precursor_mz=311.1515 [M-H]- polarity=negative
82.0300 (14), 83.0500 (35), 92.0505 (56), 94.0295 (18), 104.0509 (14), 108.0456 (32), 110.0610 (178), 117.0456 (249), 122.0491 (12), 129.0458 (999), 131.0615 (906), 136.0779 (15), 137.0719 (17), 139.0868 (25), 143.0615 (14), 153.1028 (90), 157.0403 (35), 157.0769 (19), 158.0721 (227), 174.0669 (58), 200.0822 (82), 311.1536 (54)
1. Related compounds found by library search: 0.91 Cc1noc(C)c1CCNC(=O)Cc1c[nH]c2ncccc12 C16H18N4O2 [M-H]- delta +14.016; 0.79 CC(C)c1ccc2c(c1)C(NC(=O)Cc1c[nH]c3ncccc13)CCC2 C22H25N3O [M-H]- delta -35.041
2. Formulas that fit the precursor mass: C8H22FN8O2P (+0.1 ppm), C17H20N4O2 (+0.5 ppm), C14H29FO2S2 (-1.7 ppm), C11H22F2N4O4 (-6.8 ppm), C15H19F3N4 (+8.3 ppm); 31 CHNOPSFCl formulas within 10 ppm
3. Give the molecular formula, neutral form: C17H20N4O2
4. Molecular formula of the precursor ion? C17H19N4O2-
5. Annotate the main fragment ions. 131.0615 C8H7N2-; 129.0458 C8H5N2-; 117.0456 C7H5N2-
6. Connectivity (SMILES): Cc1noc(C)c1CC(C)NC(=O)Cc1c[nH]c2ncccc12
7. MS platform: Bruker timsTOF Pro 2
8. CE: 40 eV
9. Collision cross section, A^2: 175.0
